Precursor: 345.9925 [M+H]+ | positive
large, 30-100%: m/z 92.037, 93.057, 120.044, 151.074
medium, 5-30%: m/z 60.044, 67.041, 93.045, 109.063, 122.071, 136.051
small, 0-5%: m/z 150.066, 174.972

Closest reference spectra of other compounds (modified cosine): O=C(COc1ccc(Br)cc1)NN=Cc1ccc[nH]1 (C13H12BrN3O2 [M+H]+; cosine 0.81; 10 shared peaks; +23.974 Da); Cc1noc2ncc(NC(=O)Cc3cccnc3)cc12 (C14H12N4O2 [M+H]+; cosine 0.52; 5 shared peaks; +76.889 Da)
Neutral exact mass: 344.9839
What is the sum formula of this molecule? C13H10Cl3N3O2
Functional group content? amide; benzene ring; aryl chloride
Candidate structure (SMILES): O=C(COc1c(Cl)cc(Cl)cc1Cl)NN=Cc1ccc[nH]1
Instrument: Orbitrap ID-X
Energy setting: NCE 30
